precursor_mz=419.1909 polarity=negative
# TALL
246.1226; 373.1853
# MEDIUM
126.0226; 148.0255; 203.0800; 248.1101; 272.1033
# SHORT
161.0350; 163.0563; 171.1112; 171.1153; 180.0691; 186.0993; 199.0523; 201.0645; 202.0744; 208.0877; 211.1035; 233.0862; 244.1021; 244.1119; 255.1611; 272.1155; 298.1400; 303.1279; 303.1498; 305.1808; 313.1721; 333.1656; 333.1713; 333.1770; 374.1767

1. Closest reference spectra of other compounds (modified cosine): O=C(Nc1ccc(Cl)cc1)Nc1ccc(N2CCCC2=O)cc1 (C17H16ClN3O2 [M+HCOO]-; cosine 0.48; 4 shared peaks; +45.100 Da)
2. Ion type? [M+HCOO]-
3. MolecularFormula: C17H25F3N4O2
4. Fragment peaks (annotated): 373.1853 C17H24F3N4O2-, 255.1611 C15H19N4-, 246.1226 C11H15F3N3-, 203.0800 C9H10F3N2-, 171.1153 C8H15N2O2-, 148.0255 C5H3F3N2-
5. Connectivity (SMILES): C1(CN(C)CC(=O)NC2CCOCC2)CCc2nc(C(F)(F)F)cn2C1
6. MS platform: Bruker timsTOF Pro 2
7. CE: 40 eV
8. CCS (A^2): 198.8
